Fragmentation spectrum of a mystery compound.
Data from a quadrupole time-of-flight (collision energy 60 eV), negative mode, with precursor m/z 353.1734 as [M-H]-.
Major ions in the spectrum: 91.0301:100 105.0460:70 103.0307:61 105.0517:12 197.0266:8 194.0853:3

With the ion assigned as [M-H]-, the free molecule has mass 353.1734 + 1.0073 = 354.1807.
51 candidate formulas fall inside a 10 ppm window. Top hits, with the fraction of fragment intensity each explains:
C18H22N6O2 +0.7 ppm, 97%
C15H23FN6O3 -2.5 ppm, 97%
C16H27N4O3P -4.0 ppm, 92%
Candidate C18H22N6O2 preferred (+0.7 ppm, RDBE 11); candidates such as C15H23FN6O3 achieve the same coverage only with more heteroatom kinds.
Breaking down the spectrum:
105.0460 C6H5N2-, loss of C12H16N4O2
103.0307 C6H3N2-, loss of C12H18N4O2
91.0301 C5H3N2-, loss of C13H18N4O2
Fragmentation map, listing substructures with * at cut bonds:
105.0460 *c1cc(C#N)cn1C
103.0307 *c1cc(C#N)cn1C
91.0301 *c1cc(C#N)cn1*
Record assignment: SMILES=n1ccn(CC)c(=O)c1N1CCC(NC(=O)c2cc(C#N)cn2C)CC1; formula=C18H22N6O2
